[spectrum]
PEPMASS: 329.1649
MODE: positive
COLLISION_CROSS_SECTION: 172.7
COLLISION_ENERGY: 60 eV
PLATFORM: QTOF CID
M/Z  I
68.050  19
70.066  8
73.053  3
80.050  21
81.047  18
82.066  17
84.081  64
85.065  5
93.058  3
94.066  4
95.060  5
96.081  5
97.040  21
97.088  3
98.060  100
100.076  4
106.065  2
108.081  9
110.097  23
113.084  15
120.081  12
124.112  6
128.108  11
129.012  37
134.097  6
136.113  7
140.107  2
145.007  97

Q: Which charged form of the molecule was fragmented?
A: [M+H]+
Q: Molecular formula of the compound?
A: C14H24N4O3S
Q: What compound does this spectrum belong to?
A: 4-{[(2S,4S)-4-methoxy-2-[(pyrrolidin-1-yl)methyl]pyrrolidin-1-yl]sulfonyl}-1-methyl-1H-pyrazole
Q: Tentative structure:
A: COC1CC(CN2CCCC2)N(S(=O)(=O)c2cnn(C)c2)C1
